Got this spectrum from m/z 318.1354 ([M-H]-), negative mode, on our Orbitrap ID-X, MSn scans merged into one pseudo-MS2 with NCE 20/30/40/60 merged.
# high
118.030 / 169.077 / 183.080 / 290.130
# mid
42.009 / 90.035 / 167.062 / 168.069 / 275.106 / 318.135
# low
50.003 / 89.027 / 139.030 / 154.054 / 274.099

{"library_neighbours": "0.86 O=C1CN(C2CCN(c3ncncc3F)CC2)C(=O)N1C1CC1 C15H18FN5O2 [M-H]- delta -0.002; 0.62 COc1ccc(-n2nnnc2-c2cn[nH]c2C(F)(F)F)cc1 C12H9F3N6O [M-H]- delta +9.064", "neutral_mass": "319.1433", "formula": "C18H17N5O", "precursor_ion": "C18H16N5O-", "groups": "methoxy, benzene ring, indole", "smiles": "COc1ccc(-n2nnnc2-c2c[nH]c3c(C)c(C)ccc23)cc1"}
